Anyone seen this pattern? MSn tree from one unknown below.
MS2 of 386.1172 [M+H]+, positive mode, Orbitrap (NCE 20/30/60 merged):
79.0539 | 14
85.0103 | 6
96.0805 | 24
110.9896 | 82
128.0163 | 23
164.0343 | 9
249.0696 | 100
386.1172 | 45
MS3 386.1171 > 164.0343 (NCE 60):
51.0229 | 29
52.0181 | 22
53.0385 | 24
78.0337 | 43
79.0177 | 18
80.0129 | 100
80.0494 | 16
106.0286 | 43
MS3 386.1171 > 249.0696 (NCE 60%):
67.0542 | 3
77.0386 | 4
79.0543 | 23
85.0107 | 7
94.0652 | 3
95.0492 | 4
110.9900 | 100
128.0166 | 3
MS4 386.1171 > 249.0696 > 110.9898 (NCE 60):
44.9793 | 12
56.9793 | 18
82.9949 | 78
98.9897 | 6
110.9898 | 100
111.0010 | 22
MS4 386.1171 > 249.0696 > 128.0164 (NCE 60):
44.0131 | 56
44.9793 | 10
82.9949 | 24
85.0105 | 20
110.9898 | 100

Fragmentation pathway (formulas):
C19H20N3O4S+ -(C11H14N2OS)-> C8H6NO3+
C19H20N3O4S+ -(C7H7NO2)-> C12H13N2O2S+ -(C7H10N2O)-> C5H3OS+
C19H20N3O4S+ -(C7H7NO2)-> C12H13N2O2S+ -(C7H7NO)-> C5H6NOS+
1. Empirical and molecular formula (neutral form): C19H19N3O4S
2. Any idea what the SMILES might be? O=C(NC1CC2CC1N(C(=O)Nc1ccc3c(c1)OCO3)C2)c1cccs1
